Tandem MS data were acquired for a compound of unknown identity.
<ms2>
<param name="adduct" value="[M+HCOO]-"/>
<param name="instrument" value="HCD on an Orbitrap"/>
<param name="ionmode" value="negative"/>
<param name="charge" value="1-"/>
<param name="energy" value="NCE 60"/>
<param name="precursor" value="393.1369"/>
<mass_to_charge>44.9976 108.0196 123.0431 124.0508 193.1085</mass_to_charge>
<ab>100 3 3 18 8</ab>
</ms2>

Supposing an [M+HCOO]- ion, M works out to 393.1369 - 44.9982 = 348.1387 Da.
Elemental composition C17H18F2N4O2 (-3.1 ppm, RDBE 10), picked from 38 formulas within 5 ppm.
Explaining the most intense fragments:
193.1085 C9H13N4O-, loss of C9H6F2O3
124.0508 C5H6N3O-, loss of C13H13F2NO3
123.0431 C5H5N3O-, loss of C13H14F2NO3
The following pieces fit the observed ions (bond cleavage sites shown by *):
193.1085 *N1CCC(n2cc(NC(C)=O)cn2)C1
124.0508 *n1cc(NC(C)=O)cn1
123.0431 *n1cc(NC(C)=O)cn1
The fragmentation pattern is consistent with CC(=O)Nc1cnn(C2CCN(C(=O)Cc3ccc(F)cc3F)C2)c1, formula C17H18F2N4O2.
